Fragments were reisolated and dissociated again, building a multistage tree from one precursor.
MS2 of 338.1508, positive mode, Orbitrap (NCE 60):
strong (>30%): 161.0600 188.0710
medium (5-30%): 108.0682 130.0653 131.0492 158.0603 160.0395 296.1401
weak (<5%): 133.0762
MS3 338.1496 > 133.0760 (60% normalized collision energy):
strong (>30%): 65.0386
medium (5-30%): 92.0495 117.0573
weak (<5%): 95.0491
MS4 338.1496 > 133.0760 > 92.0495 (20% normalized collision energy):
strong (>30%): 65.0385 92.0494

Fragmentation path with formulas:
C19H20N3O3+ -(C11H11NO3)-> C8H9N2+ -(C2H3N)-> C6H6N+
The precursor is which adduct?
[M+H]+
What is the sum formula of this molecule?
C19H19N3O3
Resolved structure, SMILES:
C1Oc2cc3c(cc2O1)C(c1ccc(N)cc1)=NN(C(C)=O)C(C)C3
Proper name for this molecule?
Talampanel
